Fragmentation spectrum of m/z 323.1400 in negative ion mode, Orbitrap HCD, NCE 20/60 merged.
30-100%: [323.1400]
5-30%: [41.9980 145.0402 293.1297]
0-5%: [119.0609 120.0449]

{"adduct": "[M-H]-", "candidate_formulas": "C19H20N2O3 (-0.4 ppm), C11H24N4O5S (+1.7 ppm), C15H24F3O2P (+2.1 ppm), C16H21FN2O4 (-3.9 ppm); 20 CHNOPSFCl formulas within 5 ppm", "formula": "C19H20N2O3", "smiles": "O=C(Nc1cnc2c(c1)COCC2)c1cccc(C2CCOC2)c1"}
